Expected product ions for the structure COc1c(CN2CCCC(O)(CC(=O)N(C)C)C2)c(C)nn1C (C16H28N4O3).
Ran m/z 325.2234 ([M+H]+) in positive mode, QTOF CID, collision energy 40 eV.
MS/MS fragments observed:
- s, >30%: 139.0873 [C7H11N2O+]
- m, 5-30%: 123.0561 [C6H7N2O+], 124.0639 [C6H8N2O+]
- w, <5%: 95.0613 [C5H7N2+]
CCS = 177.2
